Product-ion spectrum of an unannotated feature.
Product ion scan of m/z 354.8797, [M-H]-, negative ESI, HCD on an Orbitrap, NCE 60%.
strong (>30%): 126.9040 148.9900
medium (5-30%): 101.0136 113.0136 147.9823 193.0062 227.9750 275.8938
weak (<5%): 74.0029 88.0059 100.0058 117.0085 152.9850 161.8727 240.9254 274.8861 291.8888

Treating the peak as [M-H]- leaves a neutral of 354.8797 + 1.0073 = 355.8870 Da.
Elemental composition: C8H6ClIN2O2S, -3.8 ppm, RDBE 6.
Fragment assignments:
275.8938 C7H2ClIN2-, loss of CH3O2S
227.9750 C8H5ClN2O2S-, loss of an iodine radical (I)
148.9900 C7H2ClN2-, loss of CH3IO2S
126.9040 I-, loss of C8H5ClN2O2S; iodide
113.0136 C7HN2-, loss of CH4ClIO2S
These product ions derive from c12cc(Cl)c(I)cc1nc(S(C)(=O)=O)[nH]2, molecular formula C8H6ClIN2O2S.
